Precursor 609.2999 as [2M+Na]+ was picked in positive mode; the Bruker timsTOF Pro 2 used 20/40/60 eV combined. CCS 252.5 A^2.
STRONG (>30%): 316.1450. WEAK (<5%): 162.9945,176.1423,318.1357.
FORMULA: C15H23N3OS
SMILES: Cc1csc(NC(=O)N2CCCC3(CCCCC3)C2)n1
NAME: N-(4-methyl-1,3-thiazol-2-yl)-2-azaspiro[5.5]undecane-2-carboxamide
